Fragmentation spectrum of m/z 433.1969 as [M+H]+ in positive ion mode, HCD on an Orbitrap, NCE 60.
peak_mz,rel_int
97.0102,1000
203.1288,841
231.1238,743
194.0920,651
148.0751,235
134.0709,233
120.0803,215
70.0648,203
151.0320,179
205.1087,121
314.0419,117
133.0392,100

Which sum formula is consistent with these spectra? C23H24N6O3
Determine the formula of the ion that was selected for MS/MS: C23H25N6O3+
Peak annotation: 231.1238 C12H15N4O+; 203.1288 C11H15N4+; 134.0709 C7H8N3+
How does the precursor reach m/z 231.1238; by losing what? C11H10N2O2
